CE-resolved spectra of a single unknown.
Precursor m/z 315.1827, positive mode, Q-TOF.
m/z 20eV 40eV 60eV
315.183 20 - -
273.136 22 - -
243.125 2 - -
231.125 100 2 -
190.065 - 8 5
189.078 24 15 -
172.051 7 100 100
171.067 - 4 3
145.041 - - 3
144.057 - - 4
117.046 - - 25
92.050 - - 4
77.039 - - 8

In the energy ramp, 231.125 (C12H15N4O+) starts as the base peak and 172.051 (C9H6N3O+) ends as it.
Question: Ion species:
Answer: [M+H]+
Question: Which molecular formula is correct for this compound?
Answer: C17H22N4O2
Question: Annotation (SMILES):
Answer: CC(C)N(C(=O)c1ncn(-c2ccccc2)n1)C1CCOCC1
